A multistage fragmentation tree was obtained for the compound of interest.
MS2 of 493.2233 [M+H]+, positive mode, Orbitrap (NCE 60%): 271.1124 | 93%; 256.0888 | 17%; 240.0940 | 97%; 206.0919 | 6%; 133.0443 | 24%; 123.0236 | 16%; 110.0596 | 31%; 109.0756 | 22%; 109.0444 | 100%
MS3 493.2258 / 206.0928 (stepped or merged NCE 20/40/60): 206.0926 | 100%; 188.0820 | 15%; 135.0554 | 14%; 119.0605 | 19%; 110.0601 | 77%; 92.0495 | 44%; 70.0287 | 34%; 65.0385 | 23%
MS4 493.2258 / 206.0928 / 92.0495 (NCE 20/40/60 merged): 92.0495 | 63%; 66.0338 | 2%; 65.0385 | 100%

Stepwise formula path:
C27H30FN4O4+, minus C17H18FNO2 gives C10H12N3O2+, minus C4H6N2O2 gives C6H6N+
Question: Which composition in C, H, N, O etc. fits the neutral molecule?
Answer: C27H29FN4O4
Question: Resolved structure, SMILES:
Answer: COc1cc2c(cc1OC)C(c1ccc(F)cc1)N(C(=O)NC(C)C(=O)NCc1ccccn1)CC2
